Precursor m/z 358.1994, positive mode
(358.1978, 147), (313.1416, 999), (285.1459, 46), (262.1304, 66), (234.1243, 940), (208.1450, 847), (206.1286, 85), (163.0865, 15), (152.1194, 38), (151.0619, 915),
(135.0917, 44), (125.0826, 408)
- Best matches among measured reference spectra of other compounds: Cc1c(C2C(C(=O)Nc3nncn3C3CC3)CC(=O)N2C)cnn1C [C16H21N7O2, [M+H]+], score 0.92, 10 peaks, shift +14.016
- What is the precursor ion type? [M+H]+
- Monoisotopic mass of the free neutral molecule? 357.1913
- Which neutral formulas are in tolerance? C12H26F3N7S (-0.4 ppm), C16H27F4NO3 (-1.6 ppm), C17H23N7O2 (+2.2 ppm), C19H29F2NOS (-4.7 ppm), C11H28ClN7O4 (+8.4 ppm); 43 CHNOPSFCl formulas within 10 ppm
- Neutral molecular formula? C17H23N7O2
- Product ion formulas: 313.1416 C15H17N6O2+, 234.1243 C12H16N3O2+, 208.1450 C11H18N3O+, 151.0619 C6H7N4O+, 125.0826 C5H9N4+
- Candidate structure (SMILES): n1cc(C2C(C(=O)Nc3nncn3C3CC3)CC(=O)N2CC)c(C)n1C
- Instrument: Bruker timsTOF Pro 2
- Energy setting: 20 eV
- Collision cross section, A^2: 184.3
